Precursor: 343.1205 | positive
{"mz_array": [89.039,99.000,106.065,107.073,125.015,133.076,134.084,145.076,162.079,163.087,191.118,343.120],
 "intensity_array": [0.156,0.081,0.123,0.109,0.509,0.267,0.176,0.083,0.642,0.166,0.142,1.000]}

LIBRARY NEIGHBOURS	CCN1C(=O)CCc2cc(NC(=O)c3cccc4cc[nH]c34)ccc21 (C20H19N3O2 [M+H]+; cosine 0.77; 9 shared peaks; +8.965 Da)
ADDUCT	[M+H]+
CANDIDATE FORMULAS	C10H20F5N2O3P (+0.2 ppm), C19H19ClN2O2 (-0.8 ppm), C17H23FO2S2 (+2.6 ppm); 36 CHNOPSFCl formulas within 5 ppm
FORMULA	C19H19ClN2O2
PRECURSOR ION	C19H20ClN2O2+
DIAGNOSTIC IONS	125.015 = chlorobenzyl
SMILES	CCN1C(=O)CCc2cc(NC(=O)Cc3ccccc3Cl)ccc21
INSTRUMENT	Orbitrap ID-X, MSn scans merged into one pseudo-MS2
COLLISION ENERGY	NCE 20/40/60 merged
